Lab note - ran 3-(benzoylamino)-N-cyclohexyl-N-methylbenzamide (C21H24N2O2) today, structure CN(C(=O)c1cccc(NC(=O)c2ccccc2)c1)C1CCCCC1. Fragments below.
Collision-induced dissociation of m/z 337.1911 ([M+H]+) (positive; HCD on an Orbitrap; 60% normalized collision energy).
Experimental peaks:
55.0539 12
83.0851 4
95.0488 5
105.0330 100
170.0596 6
196.0755 25
198.0911 4
224.0707 64
